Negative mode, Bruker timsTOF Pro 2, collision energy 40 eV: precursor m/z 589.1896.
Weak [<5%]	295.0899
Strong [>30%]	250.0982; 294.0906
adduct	[2M-H]-
neutral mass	295.0975
formula	C15H18ClNO3
smiles	Cc1cccc(C(=O)N2CCCCC2CC(=O)O)c1Cl
